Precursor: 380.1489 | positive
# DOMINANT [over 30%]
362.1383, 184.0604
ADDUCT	[M+H]+
CANDIDATE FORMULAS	C11H25F3N5O2PS (-0.6 ppm), C22H21NO5 (-0.9 ppm), C18H17F4N5 (-1.0 ppm), C13H27ClFNO8 (+1.8 ppm), C14H26Cl2F3N3O (+3.0 ppm); 48 CHNOPSFCl formulas within 5 ppm
FORMULA	C22H21NO5
FRAGMENTS	362.1383 C22H20NO4+, 184.0604 C8H10NO4+
SMILES	O=C1C2C3c4ccccc4C(c4ccccc43)C2C(=O)N1C(CO)(CO)CO
NAME	13-[2-hydroxy-1,1-bis(hydroxymethyl)ethyl]-9,10-dihydro-9,10-[3,4]pyrrolidinoanthracene-12,14-dione
INSTRUMENT	Orbitrap ID-X
COLLISION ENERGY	NCE 20
